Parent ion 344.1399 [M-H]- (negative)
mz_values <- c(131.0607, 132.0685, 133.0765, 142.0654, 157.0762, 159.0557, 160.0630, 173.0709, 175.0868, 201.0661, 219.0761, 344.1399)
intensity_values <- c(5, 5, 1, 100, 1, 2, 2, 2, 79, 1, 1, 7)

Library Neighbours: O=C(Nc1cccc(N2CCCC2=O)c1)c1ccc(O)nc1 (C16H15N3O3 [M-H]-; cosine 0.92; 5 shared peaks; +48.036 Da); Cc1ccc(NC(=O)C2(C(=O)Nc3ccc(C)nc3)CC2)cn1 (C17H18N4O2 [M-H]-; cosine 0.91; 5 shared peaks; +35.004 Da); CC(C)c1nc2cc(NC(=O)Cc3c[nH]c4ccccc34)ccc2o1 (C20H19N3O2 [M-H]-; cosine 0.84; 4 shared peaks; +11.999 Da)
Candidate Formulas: C14H29Cl2NO4 (-0.5 ppm), C21H19N3O2 (-1.6 ppm), C16H19F4N3O (+2.2 ppm), C15H30Cl2FNS (+3.4 ppm), C14H19N9S (-3.6 ppm); 29 CHNOPSFCl formulas within 5 ppm
Formula: C21H19N3O2
Fragments: 175.0868 C10H11N2O-, 142.0654 C10H8N-, 131.0607 C8H7N2-
Groups: amide; urea; benzene ring
Smiles: CC(=O)N1CCc2cc(NC(=O)Nc3cccc4ccccc34)ccc21
Instrument: Orbitrap ID-X
Collision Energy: NCE 15/20/60 merged
